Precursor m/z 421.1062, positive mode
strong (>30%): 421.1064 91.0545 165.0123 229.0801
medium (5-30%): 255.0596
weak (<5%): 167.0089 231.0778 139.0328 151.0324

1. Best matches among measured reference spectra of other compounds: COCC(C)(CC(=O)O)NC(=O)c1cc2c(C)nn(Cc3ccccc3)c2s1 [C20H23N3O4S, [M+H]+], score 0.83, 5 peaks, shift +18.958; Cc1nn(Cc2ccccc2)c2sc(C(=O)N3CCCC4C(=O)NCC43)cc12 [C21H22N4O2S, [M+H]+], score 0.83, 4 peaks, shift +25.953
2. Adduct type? [M+H]+
3. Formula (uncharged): C18H15F3N6OS
4. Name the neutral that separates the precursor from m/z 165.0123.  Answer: C11H11F3N4
5. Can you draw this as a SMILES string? Cc1nn(Cc2ccccc2)c2sc(C(=O)NCc3nc(C(F)(F)F)n[nH]3)cc12
6. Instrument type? Bruker timsTOF Pro 2
7. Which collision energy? 20 eV
8. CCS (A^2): 204.4
